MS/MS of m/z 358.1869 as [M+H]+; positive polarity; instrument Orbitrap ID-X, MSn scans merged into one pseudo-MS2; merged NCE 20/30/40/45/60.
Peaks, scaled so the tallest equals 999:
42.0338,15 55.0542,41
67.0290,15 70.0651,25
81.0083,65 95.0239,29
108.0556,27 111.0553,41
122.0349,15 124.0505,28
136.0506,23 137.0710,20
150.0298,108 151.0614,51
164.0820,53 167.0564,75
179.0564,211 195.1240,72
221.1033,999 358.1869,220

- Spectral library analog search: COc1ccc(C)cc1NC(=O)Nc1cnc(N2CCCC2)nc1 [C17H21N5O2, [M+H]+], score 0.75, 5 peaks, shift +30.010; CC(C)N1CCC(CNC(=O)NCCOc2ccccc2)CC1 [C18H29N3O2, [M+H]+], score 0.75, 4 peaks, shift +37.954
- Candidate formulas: C16H25F2N5S (-0.7 ppm), C18H23N5O3 (-1.3 ppm), C17H27NO7 (+2.4 ppm); 23 CHNOPSFCl formulas within 5 ppm
- What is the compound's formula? C18H23N5O3
- What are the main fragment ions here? 221.1033 C10H13N4O2+, 195.1240 C9H15N4O+, 179.0564 C7H7N4O2+, 167.0564 C6H7N4O2+, 164.0820 C8H10N3O+, 151.0614 C6H7N4O+, 150.0298 C6H4N3O2+, 55.0542 C4H7+
- Molecular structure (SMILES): COc1ccc(NC(=O)Nc2cnc(OC)nc2N2CCCC2)c(C)c1
